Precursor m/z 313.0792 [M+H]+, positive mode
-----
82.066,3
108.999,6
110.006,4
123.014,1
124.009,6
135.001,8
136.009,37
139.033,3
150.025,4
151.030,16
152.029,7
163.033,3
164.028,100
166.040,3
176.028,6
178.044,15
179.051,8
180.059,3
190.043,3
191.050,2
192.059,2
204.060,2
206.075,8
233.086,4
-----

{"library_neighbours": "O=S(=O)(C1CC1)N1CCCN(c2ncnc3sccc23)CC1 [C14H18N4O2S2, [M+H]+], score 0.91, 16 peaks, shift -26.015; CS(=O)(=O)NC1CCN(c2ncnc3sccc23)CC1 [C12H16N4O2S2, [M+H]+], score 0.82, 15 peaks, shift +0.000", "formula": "C12H16N4O2S2", "smiles": "CS(=O)(=O)N1CCCN(c2ncnc3sccc23)CC1", "instrument": "Bruker timsTOF Pro 2", "collision_energy": "60 eV", "ccs": "161.2"}
